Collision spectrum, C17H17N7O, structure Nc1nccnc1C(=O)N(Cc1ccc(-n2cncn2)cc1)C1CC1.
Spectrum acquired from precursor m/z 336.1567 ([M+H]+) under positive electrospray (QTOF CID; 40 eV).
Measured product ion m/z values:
weak, <5%	77.040 [C6H5+], 94.041 [C4H4N3+], 122.035 [C5H4N3O+], 201.078 [C10H9N4O+]
medium, 5-30%	159.079 [C11H11O+], 215.130 [C12H15N4+]
strong, >30%	104.050, 131.061, 158.072 [C9H8N3+]
Collision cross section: 190.8
